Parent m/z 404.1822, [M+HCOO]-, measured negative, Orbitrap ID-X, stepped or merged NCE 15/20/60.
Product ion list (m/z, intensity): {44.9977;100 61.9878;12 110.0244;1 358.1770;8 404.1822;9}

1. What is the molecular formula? C19H25N3O4
2. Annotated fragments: 358.1770 C19H24N3O4-
3. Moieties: amide, imide
4. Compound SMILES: CC(=O)NC1CCC(NC(=O)CN2C(=O)C3C4C=CC(C4)C3C2=O)CC1
